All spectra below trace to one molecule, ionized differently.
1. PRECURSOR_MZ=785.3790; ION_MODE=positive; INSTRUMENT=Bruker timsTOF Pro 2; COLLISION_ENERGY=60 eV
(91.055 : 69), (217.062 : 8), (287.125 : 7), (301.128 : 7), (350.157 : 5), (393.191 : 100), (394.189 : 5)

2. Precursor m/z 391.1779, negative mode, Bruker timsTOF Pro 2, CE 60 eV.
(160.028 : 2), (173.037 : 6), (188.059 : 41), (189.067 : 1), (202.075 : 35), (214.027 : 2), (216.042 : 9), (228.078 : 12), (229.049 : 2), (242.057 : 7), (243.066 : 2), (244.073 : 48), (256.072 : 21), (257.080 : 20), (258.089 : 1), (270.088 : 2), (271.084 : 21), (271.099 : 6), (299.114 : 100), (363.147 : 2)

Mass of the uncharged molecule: 392.1859 from 785.3790 as [2M+H]+, 392.1852 from 391.1779 as [M-H]-.
{"formula": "C22H24N4O3", "fragments": "from the [2M+H]+ precursor, 393.191 C22H25N4O3+; 301.128 C15H17N4O3+; 217.062 C11H9N2O3+; 91.055 C7H7+", "smiles": "CCn1c(=O)[nH]c2cc(C(=O)N3CCN(Cc4ccccc4)CC3)ccc2c1=O"}
